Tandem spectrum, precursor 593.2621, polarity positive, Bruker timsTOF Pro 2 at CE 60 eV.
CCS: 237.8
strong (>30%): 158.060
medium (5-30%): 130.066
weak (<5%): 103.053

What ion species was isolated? [2M+H]+. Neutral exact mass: 296.1273. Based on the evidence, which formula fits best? C16H16N4O2. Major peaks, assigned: 158.060 C10H8NO+; 130.066 C9H8N+. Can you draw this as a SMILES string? Cc1ccc2cc(C(=O)NCc3nnc(C4CC4)o3)[nH]c2c1. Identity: N-[(5-cyclopropyl-1,3,4-oxadiazol-2-yl)methyl]-6-methyl-1H-indole-2-carboxamide.
